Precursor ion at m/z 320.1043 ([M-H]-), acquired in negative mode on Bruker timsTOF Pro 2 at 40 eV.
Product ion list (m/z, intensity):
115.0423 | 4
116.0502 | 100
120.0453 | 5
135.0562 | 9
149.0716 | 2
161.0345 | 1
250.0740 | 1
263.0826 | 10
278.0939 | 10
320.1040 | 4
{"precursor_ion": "C18H14N3O3-", "formula": "C18H15N3O3", "smiles": "C1(=O)COc2ccc(NC(=O)c3ccc4[nH]ccc4c3)cc2N1C", "name": "N-(4-methyl-3-oxo-3,4-dihydro-2H-1,4-benzoxazin-6-yl)-1H-indole-5-carboxamide"}
